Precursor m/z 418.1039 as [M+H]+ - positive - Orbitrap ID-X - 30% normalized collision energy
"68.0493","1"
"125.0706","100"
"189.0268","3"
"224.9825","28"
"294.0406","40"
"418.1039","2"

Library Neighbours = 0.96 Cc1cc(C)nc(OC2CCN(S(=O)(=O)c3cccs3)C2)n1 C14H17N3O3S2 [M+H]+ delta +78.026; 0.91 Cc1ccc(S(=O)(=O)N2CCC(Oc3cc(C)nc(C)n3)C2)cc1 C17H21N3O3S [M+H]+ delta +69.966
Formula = C17H18F3N3O4S
Fragments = 294.0406 C11H11F3NO3S+; 224.9825 C7H4F3O3S+; 125.0706 C6H9N2O+
Smiles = Cc1cc(C)nc(OC2CCN(S(=O)(=O)c3ccc(OC(F)(F)F)cc3)C2)n1
